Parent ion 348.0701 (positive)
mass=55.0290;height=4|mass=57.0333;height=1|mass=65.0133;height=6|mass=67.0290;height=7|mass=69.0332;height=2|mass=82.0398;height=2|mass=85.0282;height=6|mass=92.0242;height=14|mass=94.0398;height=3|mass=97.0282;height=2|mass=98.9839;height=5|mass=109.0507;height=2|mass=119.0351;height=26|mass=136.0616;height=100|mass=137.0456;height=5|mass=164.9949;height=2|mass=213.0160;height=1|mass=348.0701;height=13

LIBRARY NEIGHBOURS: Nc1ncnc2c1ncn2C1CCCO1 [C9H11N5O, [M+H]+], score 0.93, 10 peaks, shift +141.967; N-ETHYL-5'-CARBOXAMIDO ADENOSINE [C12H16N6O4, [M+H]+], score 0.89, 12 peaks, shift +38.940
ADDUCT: [M+H]+
FORMULA: C10H14N5O7P
FRAGMENTS: 136.0616 C5H6N5+, 119.0351 C5H3N4+, 85.0282 C4H5O2+
NP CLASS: Carbohydrates / Nucleosides
SMILES: Nc1ncnc2c1ncn2C1OC(CO)C(OP(=O)(O)O)C1O
NAME: 3'-Adenylic acid
INSTRUMENT: Orbitrap ID-X, MSn scans merged into one pseudo-MS2
COLLISION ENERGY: stepped or merged NCE 20/30/40/60
